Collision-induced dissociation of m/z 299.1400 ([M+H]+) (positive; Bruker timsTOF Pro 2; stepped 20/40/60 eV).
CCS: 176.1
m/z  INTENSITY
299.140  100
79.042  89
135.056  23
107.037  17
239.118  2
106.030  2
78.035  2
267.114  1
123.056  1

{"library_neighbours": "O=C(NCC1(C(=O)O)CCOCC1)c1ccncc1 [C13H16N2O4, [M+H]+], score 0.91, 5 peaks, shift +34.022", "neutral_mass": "298.1317", "formula": "C17H18N2O3", "fragments": "135.056 C7H7N2O+; 107.037 C6H5NO+; 79.042 C5H5N+", "smiles": "COC(=O)C(C)(CNC(=O)c1ccncc1)c1ccccc1", "name": "methyl 2-methyl-2-phenyl-3-[(pyridin-4-yl)formamido]propanoate"}
